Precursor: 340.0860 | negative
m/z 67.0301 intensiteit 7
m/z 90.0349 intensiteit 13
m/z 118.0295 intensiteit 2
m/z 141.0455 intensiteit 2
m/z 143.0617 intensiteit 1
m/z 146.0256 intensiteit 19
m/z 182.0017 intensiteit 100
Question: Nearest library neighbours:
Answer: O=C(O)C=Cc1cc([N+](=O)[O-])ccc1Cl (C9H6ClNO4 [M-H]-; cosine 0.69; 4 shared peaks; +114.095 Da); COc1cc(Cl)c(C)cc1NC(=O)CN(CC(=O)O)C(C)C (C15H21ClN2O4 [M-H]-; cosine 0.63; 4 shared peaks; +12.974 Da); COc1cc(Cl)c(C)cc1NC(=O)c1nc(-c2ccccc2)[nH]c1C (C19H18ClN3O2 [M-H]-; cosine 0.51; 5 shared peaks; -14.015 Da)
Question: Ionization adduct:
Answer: [M-H]-
Question: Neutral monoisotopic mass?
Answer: 341.0931
Question: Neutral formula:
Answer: C18H16ClN3O2
Question: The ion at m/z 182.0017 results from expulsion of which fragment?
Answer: C10H10N2
Question: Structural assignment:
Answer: COc1cc(Cl)c(C)cc1NC(=O)c1cccc(-n2cccn2)c1
Question: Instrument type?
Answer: Bruker timsTOF Pro 2
Question: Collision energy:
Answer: 60 eV
Question: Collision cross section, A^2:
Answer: 184.4
